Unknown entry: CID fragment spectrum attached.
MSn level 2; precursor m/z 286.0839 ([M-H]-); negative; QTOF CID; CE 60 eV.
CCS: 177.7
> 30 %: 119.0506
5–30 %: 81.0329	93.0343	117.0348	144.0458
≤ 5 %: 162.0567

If [M-H]- is correct, the neutral compound is 286.0839 + 1.0073 = 287.0912 Da.
35 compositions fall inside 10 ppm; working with C14H13N3O4 (+2.0 ppm; RDBE 10).
With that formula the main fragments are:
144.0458 C9H6NO-, loss of C5H6N2O3
119.0506 C8H7O-, loss of C6H5N3O3
117.0348 C8H5O-, loss of C6H7N3O3
93.0343 C6H5O-, loss of C8H7N3O3
Likely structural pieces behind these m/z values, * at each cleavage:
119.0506 *C1Cc2ccccc2O1
117.0348 *C1Cc2ccccc2O1
93.0343 *Oc1ccccc1*
So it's O=C(O)Cn1ccc(NC(=O)C2Cc3ccccc3O2)n1, which fits C14H13N3O4.
FYI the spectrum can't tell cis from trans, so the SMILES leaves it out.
